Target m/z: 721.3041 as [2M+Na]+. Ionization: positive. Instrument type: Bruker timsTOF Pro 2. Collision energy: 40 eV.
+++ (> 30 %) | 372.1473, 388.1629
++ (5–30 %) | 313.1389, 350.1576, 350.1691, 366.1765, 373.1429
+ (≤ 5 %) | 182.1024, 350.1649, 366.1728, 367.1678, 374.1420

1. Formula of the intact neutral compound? C16H23N5O2S
2. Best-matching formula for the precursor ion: C32H46N10NaO4S2+
